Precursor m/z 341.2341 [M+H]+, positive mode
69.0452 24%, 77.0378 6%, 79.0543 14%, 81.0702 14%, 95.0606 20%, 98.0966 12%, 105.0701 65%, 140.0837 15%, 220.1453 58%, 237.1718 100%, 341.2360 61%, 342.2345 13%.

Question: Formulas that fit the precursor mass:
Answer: C12H30ClFN8 (+0.7 ppm), C20H28N4O (+1.5 ppm), C16H34ClFN2O2 (-7.2 ppm); 22 CHNOPSFCl formulas within 10 ppm
Question: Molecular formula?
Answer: C20H28N4O
Question: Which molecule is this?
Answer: 2-(1H-imidazol-1-yl)-N-({1-[(1-phenylethyl)amino]cyclopentyl}methyl)propanamide
Question: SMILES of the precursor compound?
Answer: CC(NC1(CNC(=O)C(C)n2ccnc2)CCCC1)c1ccccc1
Question: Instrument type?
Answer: Bruker timsTOF Pro 2
Question: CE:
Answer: stepped 20/40/60 eV
Question: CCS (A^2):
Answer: 185.6
